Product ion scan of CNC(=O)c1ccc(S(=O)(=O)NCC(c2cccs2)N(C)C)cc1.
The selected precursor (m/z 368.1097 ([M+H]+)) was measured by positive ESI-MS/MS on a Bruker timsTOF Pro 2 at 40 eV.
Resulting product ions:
80.0497 | 20; 97.0109 | 28 C5H5S+; 103.0180 | 28 C7H3O+; 106.0657 | 14 C7H8N+; 124.0220 | 38 C6H6NS+; 125.0299 | 100 C6H7NS+; 127.0255 | 5; 134.0604 | 54 C8H8NO+
CCS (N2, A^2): 189.2
